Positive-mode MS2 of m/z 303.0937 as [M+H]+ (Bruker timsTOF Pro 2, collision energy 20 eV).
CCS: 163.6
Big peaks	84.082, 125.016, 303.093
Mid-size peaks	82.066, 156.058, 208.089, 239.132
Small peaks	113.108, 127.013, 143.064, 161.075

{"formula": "C13H19ClN2O2S", "smiles": "CN(C1CCNCC1)S(=O)(=O)Cc1ccccc1Cl"}
